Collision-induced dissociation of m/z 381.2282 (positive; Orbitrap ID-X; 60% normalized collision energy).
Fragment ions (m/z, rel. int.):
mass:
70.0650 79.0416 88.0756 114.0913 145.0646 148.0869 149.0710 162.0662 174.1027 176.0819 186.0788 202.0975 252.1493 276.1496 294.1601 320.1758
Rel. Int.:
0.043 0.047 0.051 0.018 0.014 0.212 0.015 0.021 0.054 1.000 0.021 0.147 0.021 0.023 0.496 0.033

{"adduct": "[M+H]+", "formula": "C22H28N4O2", "smiles": "Cc1cccc(C2CC(=O)c3c(C)nc(N4CCN(CCO)CC4)nc3C2)c1"}
